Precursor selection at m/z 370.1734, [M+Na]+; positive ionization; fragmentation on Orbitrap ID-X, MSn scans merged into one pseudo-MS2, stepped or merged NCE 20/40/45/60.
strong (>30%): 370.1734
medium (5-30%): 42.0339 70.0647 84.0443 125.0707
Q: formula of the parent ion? C18H25N3NaO4+
What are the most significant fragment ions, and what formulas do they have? 125.0707 C6H9N2O+, 84.0443 C4H6NO+, 70.0647 C4H8N+, 42.0339 C2H4N+
Calculated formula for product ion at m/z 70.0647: C4H8N+
Determine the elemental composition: C18H25N3O4
Please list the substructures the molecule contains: amide, urea, benzene ring, piperidine
Molecular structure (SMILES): C1COc2cccc(C(=O)NCC3CCN(C(=O)N(C)C)CC3)c2O1
